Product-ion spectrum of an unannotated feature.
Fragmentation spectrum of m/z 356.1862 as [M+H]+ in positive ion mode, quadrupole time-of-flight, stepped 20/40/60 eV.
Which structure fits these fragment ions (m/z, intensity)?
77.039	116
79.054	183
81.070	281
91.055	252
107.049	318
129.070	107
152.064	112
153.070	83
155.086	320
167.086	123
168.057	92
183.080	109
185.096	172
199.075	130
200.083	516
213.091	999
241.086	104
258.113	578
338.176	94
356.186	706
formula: C21H25NO4
smiles: Cc1ccc(Oc2ccc(OCC(=O)NC3CCC(O)CC3)cc2)cc1
